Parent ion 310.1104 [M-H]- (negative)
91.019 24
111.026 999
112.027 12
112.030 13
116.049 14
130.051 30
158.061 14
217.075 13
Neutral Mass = 311.1169
Formula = C15H18FNO5
Smiles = CCC(Oc1ccccc1F)C(=O)N1CCOC(C(=O)O)C1
Instrument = Bruker timsTOF Pro 2
Collision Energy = 40 eV
Ccs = 170.0
